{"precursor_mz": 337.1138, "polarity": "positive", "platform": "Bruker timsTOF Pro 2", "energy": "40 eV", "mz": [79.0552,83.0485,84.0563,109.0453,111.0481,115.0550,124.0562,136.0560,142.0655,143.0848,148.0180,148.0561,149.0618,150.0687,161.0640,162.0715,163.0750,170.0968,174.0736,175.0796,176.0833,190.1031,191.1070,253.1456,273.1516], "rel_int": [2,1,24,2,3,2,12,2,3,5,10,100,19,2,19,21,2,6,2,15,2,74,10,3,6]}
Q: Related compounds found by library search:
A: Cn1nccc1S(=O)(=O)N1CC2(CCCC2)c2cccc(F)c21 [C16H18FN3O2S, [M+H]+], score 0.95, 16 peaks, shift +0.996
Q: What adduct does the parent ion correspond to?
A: [M+H]+
Q: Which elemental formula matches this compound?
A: C15H17FN4O2S
Q: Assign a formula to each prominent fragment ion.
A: 190.1031 C12H13FN+, 170.0968 C12H12N+, 162.0715 C10H9FN+, 148.0561 C9H7FN+, 143.0848 C11H11+, 124.0562 C7H7FN+, 84.0563 C3H6N3+
Q: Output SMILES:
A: C1CCC2(C1)CN(S(=O)(=O)c1cn(C)nn1)c1c(F)cccc12
